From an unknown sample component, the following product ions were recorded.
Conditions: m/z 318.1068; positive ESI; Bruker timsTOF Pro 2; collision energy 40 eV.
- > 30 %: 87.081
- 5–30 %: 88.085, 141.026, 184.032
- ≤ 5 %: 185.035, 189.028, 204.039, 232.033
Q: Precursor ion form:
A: [M+H]+
Q: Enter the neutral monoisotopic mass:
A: 317.0987
Q: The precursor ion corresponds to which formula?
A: C13H15F3N3O3+
Q: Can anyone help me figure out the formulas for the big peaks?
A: 87.081 C5H11O+
Q: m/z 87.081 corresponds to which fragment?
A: C5H11O+
Q: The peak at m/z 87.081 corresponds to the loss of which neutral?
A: C8H4F3N3O2
Q: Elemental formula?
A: C13H14F3N3O3
Q: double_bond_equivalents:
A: 7
Q: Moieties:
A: methoxy; pyridine; trifluoromethyl
Q: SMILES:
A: CCC(C)(OC)c1nc(-c2ccc(C(F)(F)F)[nH]c2=O)no1
Q: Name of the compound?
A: 3-[5-(2-methoxybutan-2-yl)-1,2,4-oxadiazol-3-yl]-6-(trifluoromethyl)-1,2-dihydropyridin-2-one
